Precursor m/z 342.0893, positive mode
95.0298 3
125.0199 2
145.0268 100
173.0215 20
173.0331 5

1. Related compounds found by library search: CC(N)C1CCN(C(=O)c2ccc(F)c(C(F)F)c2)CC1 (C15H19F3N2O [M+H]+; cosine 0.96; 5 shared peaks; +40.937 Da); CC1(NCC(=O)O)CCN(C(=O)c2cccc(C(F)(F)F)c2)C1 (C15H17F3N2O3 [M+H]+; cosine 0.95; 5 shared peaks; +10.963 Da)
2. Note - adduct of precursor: [M+H]+
3. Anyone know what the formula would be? C15H14F3N3OS
4. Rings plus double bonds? 9
5. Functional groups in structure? amide, benzene ring, piperazine, thiazole, trifluoromethyl
6. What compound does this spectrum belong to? 1-(1,3-thiazol-2-yl)-4-[3-(trifluoromethyl)benzoyl]piperazine
7. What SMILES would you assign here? O=C(c1cccc(C(F)(F)F)c1)N1CCN(c2nccs2)CC1
8. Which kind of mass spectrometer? Bruker timsTOF Pro 2
9. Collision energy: 60 eV
